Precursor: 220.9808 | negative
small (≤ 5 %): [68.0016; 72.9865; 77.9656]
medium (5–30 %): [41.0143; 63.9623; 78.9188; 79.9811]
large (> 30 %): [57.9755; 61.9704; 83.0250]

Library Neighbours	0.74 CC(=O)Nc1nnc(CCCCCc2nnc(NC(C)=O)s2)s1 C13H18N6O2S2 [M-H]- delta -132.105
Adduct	[M-H]-
Formula	C4H6N4O3S2
Groups	amide; sulfonamide
Smiles	N(C(C)=O)c1nnc(S(N)(=O)=O)s1
Name	acetazolamide
Instrument	Orbitrap ID-X
Collision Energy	NCE 60%
